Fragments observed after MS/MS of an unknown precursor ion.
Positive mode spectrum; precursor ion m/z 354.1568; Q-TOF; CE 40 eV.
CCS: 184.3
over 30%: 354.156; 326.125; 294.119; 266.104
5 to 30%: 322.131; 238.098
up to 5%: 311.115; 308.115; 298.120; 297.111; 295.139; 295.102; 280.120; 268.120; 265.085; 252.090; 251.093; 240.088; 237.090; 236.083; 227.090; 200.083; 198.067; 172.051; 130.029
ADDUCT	[M+H]+
FORMULA	C18H19N5O3
SMILES	CCn1nc(-c2nnc3n2CC(C(=O)OC)CC3)c2ccccc2c1=O
